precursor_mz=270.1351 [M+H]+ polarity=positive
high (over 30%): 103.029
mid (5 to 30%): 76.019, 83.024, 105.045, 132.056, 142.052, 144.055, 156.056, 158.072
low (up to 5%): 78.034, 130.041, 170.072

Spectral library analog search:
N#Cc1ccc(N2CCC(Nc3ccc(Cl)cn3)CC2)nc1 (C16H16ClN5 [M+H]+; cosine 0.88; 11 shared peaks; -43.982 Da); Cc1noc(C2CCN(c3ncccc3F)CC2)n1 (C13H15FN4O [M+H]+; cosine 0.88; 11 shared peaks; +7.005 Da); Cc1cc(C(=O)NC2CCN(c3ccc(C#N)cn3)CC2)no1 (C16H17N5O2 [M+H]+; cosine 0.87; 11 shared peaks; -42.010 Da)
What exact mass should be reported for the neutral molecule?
269.1277
So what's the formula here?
C14H15N5O
Which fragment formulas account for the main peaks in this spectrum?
158.072 C9H8N3+, 132.056 C7H6N3+, 105.045 C6H5N2+, 103.029 C6H3N2+, 76.019 C5H2N+
Total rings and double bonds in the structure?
10
Can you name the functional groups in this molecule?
nitrile; pyridine; piperidine
Known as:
6-[4-(3-methyl-1,2,4-oxadiazol-5-yl)piperidin-1-yl]pyridine-3-carbonitrile
Give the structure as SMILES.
n1c(C)noc1C1CCN(c2ccc(C#N)cn2)CC1
MS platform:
Bruker timsTOF Pro 2
Collision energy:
60 eV
CCS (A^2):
167.0
